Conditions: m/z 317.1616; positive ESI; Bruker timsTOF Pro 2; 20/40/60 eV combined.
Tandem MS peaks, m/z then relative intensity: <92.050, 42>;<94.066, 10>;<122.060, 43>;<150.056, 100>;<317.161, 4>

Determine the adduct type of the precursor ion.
[M+H]+
Give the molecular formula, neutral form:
C16H20N4O3
Molecular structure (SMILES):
Cc1cccn(CC(=O)NC2CCOC2c2ccnn2C)c1=O
